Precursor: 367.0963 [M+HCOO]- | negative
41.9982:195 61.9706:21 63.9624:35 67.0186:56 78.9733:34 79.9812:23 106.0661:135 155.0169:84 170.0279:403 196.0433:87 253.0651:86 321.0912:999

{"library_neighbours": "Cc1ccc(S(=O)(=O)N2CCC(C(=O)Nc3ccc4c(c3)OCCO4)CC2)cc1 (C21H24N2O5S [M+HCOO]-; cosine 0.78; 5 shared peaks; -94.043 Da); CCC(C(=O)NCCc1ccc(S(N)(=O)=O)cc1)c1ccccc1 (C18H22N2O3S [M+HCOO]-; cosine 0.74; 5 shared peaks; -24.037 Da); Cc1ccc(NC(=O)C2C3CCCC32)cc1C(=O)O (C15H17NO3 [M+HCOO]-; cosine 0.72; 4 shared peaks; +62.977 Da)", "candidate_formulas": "C10H16ClF5N4 (-0.8 ppm), C15H18N2O4S (-2.0 ppm), C8H21ClFN4O4P (+2.5 ppm); 38 CHNOPSFCl formulas within 5 ppm", "formula": "C15H18N2O4S", "fragments": "321.0912 C15H17N2O4S-, 253.0651 C11H13N2O3S-, 196.0433 C9H10NO2S-, 170.0279 C7H8NO2S-, 155.0169 C7H7O2S-, 106.0661 C7H8N-, 67.0186 C4H3O-, 41.9982 CNO-", "neutral_losses": "CH2O2 (formic acid from the adduct) to 321.0912", "smiles": "Cc1ccc(S(=O)(=O)NCCCNC(=O)c2ccco2)cc1", "instrument": "Orbitrap ID-X, MSn scans merged into one pseudo-MS2", "collision_energy": "merged NCE 15/20/40/60"}
